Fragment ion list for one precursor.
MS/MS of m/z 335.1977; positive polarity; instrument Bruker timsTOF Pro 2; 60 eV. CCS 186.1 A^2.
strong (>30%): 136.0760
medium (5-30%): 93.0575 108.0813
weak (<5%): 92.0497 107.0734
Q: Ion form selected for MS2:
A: [M+H]+
Q: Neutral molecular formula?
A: C18H26N2O4
Q: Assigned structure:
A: Cc1cc(C)c(CC(=O)NC(C(=O)O)C2CCCCCC2)c(=O)[nH]1
